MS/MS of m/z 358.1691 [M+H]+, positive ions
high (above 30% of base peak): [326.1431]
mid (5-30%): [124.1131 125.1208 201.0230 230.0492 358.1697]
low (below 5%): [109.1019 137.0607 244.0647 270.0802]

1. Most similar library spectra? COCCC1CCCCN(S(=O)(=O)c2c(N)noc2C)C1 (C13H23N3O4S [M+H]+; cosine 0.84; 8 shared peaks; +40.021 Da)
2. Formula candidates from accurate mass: C15H21F2N5O3 (+1.6 ppm), C13H23F4N5S (+2.2 ppm), C17H27NO5S (+2.3 ppm), C15H21F6N3 (-6.0 ppm), C21H27NS2 (+9.3 ppm); 53 CHNOPSFCl formulas within 10 ppm
3. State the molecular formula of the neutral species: C17H27NO5S
4. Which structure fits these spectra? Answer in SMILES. COCCC1CCCCN(S(=O)(=O)c2cc(OC)cc(OC)c2)C1
5. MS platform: Bruker timsTOF Pro 2
6. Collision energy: 20 eV
7. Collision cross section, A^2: 178.3
